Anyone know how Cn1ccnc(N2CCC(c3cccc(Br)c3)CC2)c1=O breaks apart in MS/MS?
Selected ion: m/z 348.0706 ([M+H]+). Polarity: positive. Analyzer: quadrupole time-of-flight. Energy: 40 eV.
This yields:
83.0605		5
111.0558		21
116.0625		11
126.0669		8
129.0704		19
138.0668		100
143.0855		3
144.0939		10
164.0825		11
168.9660		5
348.0697		16
